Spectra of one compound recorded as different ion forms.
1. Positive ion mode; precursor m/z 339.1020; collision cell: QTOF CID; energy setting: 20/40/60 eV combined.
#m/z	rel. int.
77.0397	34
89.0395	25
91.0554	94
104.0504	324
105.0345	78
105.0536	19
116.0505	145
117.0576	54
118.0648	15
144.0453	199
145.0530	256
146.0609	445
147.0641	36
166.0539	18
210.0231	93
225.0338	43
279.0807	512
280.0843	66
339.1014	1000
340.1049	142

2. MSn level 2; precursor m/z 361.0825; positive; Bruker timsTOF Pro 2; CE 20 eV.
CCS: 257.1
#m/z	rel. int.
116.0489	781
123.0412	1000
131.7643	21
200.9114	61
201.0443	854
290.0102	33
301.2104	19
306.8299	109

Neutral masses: 338.0947 from 339.1020 as [M+H]+, 338.0933 from 361.0825 as [M+Na]+.
FORMULA	C15H18N2O5S
FRAGMENTS	from the [M+Na]+ precursor, 123.0412 C5H8NaO2+, 116.0489 C8H6N+
SMILES	COC(=O)C(NS(=O)(=O)c1cnc(-c2ccccc2)o1)C(C)C
